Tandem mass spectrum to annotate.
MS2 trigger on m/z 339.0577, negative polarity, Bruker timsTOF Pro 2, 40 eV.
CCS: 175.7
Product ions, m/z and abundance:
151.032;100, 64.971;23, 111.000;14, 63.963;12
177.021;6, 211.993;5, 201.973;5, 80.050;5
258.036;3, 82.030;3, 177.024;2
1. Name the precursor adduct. [M-H]-
2. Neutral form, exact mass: 340.0648
3. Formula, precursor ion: C15H16ClN2O3S-
4. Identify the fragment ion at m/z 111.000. C6H4Cl-
5. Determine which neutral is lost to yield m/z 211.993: C6H9NO2
6. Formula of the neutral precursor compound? C15H17ClN2O3S
7. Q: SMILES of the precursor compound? O=S(=O)(Cc1ccon1)NC(c1ccc(Cl)cc1)C1CCC1
